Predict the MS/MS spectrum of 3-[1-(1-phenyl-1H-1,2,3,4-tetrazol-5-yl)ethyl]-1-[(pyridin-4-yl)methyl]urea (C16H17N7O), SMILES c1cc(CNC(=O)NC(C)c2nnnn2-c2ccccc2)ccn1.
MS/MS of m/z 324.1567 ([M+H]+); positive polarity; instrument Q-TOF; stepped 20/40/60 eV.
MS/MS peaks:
LARGE, 30-100%: m/z 93.0573 [C6H7N+], 135.0559 [C7H7N2O+], 145.0766
MEDIUM, 5-30%: m/z 92.0496 [C6H6N+], 107.0606 [C6H7N2+], 190.1087 [C9H12N5+], 324.1572 [C16H18N7O+]
CCS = 174.2
